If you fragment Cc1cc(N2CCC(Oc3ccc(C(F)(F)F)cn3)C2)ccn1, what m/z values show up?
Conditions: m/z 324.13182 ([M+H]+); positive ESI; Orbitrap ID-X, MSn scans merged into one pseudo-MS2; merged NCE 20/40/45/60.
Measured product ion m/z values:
(324.13167 34) C16H17F3N3O+
(216.06332 6) C10H9F3NO+
(164.03185 3) C6H5F3NO+
(161.10736 100) C10H13N2+
(146.08389 3) C9H10N2+
(145.07604 6) C9H9N2+
(144.08080 13) C10H10N+
(134.09641 7) C9H12N+
(132.08080 3) C9H10N+
(121.07600 8) C7H9N2+
(118.06511 5) C8H8N+
(109.07603 3) C6H9N2+
(95.04913 2)
(94.06509 2) C6H8N+
(93.05729 19) C6H7N+
(92.04945 2) C6H6N+
(53.03856 2) C4H5+
